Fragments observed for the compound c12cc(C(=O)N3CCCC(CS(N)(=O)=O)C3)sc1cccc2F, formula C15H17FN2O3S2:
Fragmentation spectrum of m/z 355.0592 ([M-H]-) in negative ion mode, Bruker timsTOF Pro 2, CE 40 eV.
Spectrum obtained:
61.970=0.134 "NOS-", 63.962=0.028 "O2S-", 64.970=0.035 "HO2S-", 78.973=0.227 "HNO2S-", 79.981=0.888 "H2NO2S-", 91.981=0.053 "CH2NO2S-", 151.003=1.000 "C8H4FS-", 160.043=0.053 "C6H10NO2S-"
203.050=0.056 "C7H11N2O3S-"
CCS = 180.2
